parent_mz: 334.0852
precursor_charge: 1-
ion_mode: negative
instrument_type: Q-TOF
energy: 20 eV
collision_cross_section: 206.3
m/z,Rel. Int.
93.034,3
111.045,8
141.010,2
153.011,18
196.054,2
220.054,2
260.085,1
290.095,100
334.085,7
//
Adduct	[M-H]-
Formula	C17H18ClNO4
Rdbe	9
Groups	carboxylic acid, tertiary amine, benzene ring, morpholine, furan, aryl chloride
Smiles	CC(c1ccc(C(=O)O)o1)N1CCOC(c2ccc(Cl)cc2)C1
Name	5-{1-[(2R)-2-(4-chlorophenyl)morpholin-4-yl]ethyl}furan-2-carboxylic acid
